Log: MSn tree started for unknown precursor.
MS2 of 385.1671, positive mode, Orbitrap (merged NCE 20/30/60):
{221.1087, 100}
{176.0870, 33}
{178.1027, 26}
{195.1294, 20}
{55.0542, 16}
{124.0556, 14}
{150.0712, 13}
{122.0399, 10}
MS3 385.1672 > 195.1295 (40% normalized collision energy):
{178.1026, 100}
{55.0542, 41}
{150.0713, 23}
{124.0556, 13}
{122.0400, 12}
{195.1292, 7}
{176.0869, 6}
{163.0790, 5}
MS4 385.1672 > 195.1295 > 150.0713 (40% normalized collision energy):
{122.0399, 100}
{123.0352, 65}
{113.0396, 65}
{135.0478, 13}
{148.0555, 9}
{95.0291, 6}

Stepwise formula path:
C20H22FN4O3+ -(C9H6N2O3)-> C11H16FN2+ -(C2H7N)-> C9H9FN+
What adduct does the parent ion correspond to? [M+H]+
Which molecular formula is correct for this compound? C20H21FN4O3
Title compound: 1-{[1-(4-fluorophenyl)pyrrolidin-3-yl]methyl}-3-(3-methyl-2-oxo-2,3-dihydro-1,3-benzoxazol-6-yl)urea
Molecular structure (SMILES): Cn1c(=O)oc2cc(NC(=O)NCC3CCN(c4ccc(F)cc4)C3)ccc21
